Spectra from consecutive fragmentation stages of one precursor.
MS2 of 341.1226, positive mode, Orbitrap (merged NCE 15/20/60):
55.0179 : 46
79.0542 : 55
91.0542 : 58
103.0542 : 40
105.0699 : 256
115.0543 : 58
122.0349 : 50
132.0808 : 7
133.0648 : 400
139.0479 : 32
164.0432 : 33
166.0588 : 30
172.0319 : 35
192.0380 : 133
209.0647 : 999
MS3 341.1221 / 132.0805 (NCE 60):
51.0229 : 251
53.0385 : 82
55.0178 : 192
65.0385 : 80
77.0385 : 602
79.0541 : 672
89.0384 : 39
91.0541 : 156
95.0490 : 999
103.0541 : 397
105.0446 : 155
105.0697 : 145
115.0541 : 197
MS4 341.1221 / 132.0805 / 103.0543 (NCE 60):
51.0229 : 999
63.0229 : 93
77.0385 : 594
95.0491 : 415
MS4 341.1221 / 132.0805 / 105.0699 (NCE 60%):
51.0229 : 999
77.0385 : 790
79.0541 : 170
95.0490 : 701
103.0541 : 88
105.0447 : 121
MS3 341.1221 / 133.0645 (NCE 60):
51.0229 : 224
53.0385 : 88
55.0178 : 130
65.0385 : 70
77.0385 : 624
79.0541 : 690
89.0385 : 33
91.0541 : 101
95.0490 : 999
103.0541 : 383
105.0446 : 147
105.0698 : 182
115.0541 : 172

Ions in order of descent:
C15H16F3N4O2+, minus C6H6F3N3O2 gives C9H10N+, minus CH3N gives C8H7+
C15H16F3N4O2+, minus C6H6F3N3O2 gives C9H10N+, minus CHN gives C8H9+
C15H16F3N4O2+, minus C6H7F3N4O gives C9H9O+
Q: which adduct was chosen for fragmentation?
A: [M+H]+
Q: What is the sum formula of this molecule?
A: C15H15F3N4O2
Q: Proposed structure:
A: c1cccc2c1C(NC(=O)Nc1cnn(CC(F)(F)F)c1)C(O)C2
